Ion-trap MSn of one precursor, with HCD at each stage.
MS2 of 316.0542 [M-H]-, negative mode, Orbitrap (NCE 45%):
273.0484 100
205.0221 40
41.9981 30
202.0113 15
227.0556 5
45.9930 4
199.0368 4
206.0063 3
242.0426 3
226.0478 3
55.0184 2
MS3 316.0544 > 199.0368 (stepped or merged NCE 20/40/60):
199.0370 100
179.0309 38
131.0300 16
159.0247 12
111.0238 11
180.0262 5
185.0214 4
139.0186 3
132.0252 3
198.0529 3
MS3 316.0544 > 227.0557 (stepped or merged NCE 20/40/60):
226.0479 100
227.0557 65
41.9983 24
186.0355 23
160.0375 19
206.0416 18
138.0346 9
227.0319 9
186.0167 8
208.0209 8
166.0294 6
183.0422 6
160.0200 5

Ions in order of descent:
C12H9F3N3O4- -(CHN2O3)-> C11H8F3NO-
FORMULA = C12H10F3N3O4
CLASS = Organoheterocyclic compounds > Azolidines > Imidazolidines
SMILES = FC(F)(F)c1cc(N2C(=O)NC(C)(C)C2=O)ccc1[N+](=O)[O-]
NAME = nilutamide
